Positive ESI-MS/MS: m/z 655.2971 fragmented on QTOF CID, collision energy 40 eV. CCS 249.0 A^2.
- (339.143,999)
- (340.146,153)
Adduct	[2M+Na]+
Formula	C16H20N4O3
Precursor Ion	C32H40N8NaO6+
